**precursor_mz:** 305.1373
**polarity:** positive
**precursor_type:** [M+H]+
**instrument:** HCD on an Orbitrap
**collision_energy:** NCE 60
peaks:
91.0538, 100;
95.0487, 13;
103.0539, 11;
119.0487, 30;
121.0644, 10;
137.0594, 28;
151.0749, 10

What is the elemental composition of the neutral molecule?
C17H20O5
What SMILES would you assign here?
COc1cc(CCc2cc(OC)c(O)c(OC)c2)ccc1O
Which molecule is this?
Dendrophenol
Occurs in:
Dendrobium nobile, Dendrobium loddigesii, Dendrobium moniliforme and others
